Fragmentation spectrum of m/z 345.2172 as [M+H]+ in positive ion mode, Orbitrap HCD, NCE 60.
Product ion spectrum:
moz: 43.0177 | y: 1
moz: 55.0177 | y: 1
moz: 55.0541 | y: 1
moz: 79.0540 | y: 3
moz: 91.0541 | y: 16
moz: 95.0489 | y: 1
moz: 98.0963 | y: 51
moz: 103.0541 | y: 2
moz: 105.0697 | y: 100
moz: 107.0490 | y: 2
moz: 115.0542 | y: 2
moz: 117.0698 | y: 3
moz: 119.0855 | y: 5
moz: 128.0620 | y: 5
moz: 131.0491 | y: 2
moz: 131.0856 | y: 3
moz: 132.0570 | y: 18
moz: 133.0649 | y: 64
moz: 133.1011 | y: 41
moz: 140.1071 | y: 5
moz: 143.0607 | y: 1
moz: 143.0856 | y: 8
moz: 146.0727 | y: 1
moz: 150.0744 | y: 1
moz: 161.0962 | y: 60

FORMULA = C20H28N2O3
NAME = 1-acetamido-N-(8-ethyl-3,4-dihydro-2H-1-benzopyran-4-yl)cyclohexane-1-carboxamide
SMILES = CCc1cccc2c1OCCC2NC(=O)C1(NC(C)=O)CCCCC1
